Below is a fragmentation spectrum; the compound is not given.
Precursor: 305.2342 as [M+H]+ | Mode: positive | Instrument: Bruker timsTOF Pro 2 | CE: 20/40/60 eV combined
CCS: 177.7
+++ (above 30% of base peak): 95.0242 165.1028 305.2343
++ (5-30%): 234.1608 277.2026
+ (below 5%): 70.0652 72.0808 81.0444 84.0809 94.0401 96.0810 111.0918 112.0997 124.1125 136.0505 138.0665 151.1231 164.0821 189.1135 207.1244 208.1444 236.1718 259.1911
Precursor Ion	C17H29N4O+
Fragments	277.2026 C15H25N4O+, 234.1608 C13H20N3O+, 165.1028 C9H13N2O+, 124.1125 C8H14N+, 95.0242 C4H3N2O+
Neutral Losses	C2H4 (ethylene) to 277.2026; C4H9N (pyrrolidine) to 234.1608
Diagnostic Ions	70.0652 = pyrrolinium (proline/pyrrolidine immonium)
Formula	C17H28N4O
Smiles	CCC(CC)n1ccc(C(=O)N2CCC(N3CCCC3)C2)n1
